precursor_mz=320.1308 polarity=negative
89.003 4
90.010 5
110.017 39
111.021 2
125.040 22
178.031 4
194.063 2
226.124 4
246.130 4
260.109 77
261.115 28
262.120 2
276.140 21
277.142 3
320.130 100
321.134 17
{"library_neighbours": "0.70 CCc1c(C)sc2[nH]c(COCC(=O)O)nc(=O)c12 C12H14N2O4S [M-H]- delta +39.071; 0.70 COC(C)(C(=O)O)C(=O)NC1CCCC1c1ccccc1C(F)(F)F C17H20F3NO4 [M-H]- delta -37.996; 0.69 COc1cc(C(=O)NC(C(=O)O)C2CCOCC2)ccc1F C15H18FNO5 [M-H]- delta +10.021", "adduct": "[M-H]-", "candidate_formulas": "C17H20FNO4 (+1.4 ppm), C18H21F2NS (+5.6 ppm), C7H22Cl2FN9 (+6.7 ppm), C7H19ClF3N9 (-7.2 ppm); 37 CHNOPSFCl formulas within 10 ppm", "formula": "C17H20FNO4", "fragments": "276.140 C16H19FNO2-, 260.109 C15H15FNO2-, 246.130 C15H17FNO-, 226.124 C15H16NO-, 178.031 C9H5FNO2-, 90.010 C6H2O-, 89.003 C6HO-", "smiles": "COc1cc(C(=O)N2C(C(=O)O)CC3CCCCC32)ccc1F", "instrument": "Bruker timsTOF Pro 2", "collision_energy": "stepped 20/40/60 eV", "ccs": "172.6"}
